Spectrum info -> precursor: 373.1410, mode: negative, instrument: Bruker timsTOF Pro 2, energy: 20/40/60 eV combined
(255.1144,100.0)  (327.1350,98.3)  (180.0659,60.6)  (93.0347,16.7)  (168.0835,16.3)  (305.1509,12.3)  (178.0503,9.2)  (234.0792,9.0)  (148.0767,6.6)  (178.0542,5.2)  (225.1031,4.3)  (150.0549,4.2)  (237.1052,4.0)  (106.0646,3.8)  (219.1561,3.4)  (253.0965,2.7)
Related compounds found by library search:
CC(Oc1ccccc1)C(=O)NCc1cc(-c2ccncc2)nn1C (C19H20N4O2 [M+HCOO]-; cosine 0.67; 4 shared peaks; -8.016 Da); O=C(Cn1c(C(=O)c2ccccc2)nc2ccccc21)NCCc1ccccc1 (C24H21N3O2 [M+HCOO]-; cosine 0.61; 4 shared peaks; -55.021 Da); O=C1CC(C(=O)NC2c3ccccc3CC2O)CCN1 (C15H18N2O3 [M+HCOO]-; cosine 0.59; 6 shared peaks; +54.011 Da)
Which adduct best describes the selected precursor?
[M+HCOO]-
Suggest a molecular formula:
C18H20N2O4
Which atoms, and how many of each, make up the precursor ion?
C19H21N2O6-
Structure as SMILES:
CC(Oc1cccc(C(=O)NCCO)c1)C(=O)Nc1ccccc1
